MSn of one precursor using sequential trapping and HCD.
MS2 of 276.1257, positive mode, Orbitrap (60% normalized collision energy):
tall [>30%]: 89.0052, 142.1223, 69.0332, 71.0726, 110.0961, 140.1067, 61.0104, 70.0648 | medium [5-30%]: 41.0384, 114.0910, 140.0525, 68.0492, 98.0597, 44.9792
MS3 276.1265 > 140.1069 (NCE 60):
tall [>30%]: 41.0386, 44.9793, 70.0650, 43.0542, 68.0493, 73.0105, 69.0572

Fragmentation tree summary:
C12H22NO4S+ -(C4H8O3S)-> C8H14NO+
Question: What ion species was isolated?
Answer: [M+H]+
Question: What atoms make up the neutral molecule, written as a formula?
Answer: C12H21NO4S
Question: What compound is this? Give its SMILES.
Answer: O=S(=O)(C1CC1)C(C)(C)C(=O)N1CCC(OC)C1
